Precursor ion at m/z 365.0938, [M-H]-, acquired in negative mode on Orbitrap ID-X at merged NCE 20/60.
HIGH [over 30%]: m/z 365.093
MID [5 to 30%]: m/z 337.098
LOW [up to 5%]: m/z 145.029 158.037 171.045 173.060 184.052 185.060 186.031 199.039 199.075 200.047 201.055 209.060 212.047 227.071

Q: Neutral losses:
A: CO (carbon monoxide) to 337.098
Q: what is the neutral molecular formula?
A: C22H19ClO3
Q: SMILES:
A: O=C1C(=O)c2ccccc2C(O)=C1C1CCC(c2ccc(Cl)cc2)CC1
Q: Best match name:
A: Atovaquone
